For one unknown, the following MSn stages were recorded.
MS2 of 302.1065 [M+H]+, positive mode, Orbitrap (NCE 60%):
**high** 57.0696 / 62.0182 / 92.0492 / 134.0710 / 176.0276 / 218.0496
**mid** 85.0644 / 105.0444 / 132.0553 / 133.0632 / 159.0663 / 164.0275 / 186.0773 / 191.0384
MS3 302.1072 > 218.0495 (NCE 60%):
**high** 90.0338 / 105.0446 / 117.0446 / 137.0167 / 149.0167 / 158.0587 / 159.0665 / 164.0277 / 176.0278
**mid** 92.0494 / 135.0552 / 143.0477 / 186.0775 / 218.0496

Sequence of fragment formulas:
C14H16N5OS+ -(C5H8O)-> C9H8N5S+
1. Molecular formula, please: C14H15N5OS
2. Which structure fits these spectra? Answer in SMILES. CC(C)CC(=O)Nc1cccc(-c2nn3cnnc3s2)c1
3. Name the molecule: 3-methyl-N-[3-([1,2,4]triazolo[3,4-b][1,3,4]thiadiazol-6-yl)phenyl]butanamide
